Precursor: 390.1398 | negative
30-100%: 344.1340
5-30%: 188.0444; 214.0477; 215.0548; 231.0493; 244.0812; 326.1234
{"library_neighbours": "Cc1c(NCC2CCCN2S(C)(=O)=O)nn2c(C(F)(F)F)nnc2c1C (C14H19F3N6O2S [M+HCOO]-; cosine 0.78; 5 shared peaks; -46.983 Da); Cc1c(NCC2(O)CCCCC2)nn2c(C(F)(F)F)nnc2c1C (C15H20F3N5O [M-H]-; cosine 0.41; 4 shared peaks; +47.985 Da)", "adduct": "[M+HCOO]-", "formula": "C14H18F3N5O2", "fragments": "344.1340 C14H17F3N5O2-; 244.0812 C9H9F3N5-; 215.0548 C8H6F3N4-", "neutral_losses": "CH2O2 (formic acid from the adduct) to 344.1340", "smiles": "Cc1c(N2CCCC(O)(CO)C2)nn2c(C(F)(F)F)nnc2c1C", "name": "1-[7,8-dimethyl-3-(trifluoromethyl)-[1,2,4]triazolo[4,3-b]pyridazin-6-yl]-3-(hydroxymethyl)piperidin-3-ol", "instrument": "Bruker timsTOF Pro 2", "collision_energy": "20/40/60 eV combined", "ccs": "183.3"}
